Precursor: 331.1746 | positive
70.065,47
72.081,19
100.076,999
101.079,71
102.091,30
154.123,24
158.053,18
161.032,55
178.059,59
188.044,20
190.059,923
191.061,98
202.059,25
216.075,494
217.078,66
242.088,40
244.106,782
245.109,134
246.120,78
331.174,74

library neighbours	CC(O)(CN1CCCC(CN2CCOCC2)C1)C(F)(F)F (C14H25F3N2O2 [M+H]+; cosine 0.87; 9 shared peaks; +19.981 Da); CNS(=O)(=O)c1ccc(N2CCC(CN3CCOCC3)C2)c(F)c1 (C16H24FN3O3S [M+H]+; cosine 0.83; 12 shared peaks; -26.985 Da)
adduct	[M+H]+
formula	C15H21F3N4O
fragments	246.120 C11H15F3N3+; 244.106 C11H13F3N3+; 216.075 C9H9F3N3+; 190.059 C7H7F3N3+; 178.059 C6H7F3N3+; 161.032 C6H4F3N2+; 100.076 C5H10NO+; 70.065 C4H8N+
neutral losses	C4H9NO (morpholine) to 244.106
name	4-({1-[4-methyl-6-(trifluoromethyl)pyrimidin-2-yl]pyrrolidin-3-yl}methyl)morpholine
smiles	Cc1cc(C(F)(F)F)nc(N2CCC(CN3CCOCC3)C2)n1
instrument	Bruker timsTOF Pro 2
collision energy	40 eV
ccs	167.7
